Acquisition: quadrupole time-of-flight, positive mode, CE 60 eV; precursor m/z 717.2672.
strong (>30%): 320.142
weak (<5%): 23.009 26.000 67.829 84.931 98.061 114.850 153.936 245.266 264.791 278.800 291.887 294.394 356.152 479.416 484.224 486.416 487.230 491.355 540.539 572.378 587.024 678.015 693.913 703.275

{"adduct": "[2M+Na]+", "neutral_mass": "347.1382", "formula": "C19H17N5O2", "groups": "imide; benzene ring", "smiles": "CC1(c2ccccc2)CC(=O)N(Cc2nnnn2-c2ccccc2)C1=O"}
